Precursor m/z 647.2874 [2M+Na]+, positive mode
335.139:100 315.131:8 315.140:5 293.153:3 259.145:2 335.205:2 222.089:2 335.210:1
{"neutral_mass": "312.1499", "formula": "C16H17FN6", "groups": "tertiary amine, nitrile, pyridine, pyrrolidine, pyrimidine", "smiles": "N#Cc1cccnc1NCC1CC(F)CN1Cc1cncnc1", "instrument": "Bruker timsTOF Pro 2", "collision_energy": "60 eV", "ccs": "250.0"}
